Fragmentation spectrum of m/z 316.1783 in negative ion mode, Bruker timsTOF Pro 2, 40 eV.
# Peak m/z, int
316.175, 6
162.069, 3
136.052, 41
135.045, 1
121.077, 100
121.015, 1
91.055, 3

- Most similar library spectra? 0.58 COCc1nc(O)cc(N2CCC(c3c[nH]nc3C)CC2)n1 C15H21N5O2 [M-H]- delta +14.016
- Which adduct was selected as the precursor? [M-H]-
- Neutral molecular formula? C16H23N5O2
- Label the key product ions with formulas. 162.069 C8H8N3O-; 136.052 C6H6N3O-; 121.077 C7H9N2-
- Structure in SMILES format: CCc1nnc(C)cc1C(=O)Nc1c(C)nn(CCOC)c1C
